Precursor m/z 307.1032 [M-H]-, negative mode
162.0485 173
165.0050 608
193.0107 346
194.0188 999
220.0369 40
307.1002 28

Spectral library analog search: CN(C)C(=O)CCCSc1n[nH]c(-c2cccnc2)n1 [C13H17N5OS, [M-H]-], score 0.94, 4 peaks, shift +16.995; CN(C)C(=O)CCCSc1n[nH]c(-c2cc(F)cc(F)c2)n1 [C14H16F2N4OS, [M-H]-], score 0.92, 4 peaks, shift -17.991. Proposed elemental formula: C14H17FN4OS. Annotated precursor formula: C14H16FN4OS-. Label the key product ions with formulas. 220.0369 C10H7FN3S-; 194.0188 C8H5FN3S-; 162.0485 C8H5FN3-. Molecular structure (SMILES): Fc1ccccc1-c1nnc(SCCN2CCOCC2)[nH]1. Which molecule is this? 4-(2-{[5-(2-fluorophenyl)-4H-1,2,4-triazol-3-yl]sulfanyl}ethyl)morpholine. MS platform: Bruker timsTOF Pro 2. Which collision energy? 40 eV. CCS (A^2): 175.5.
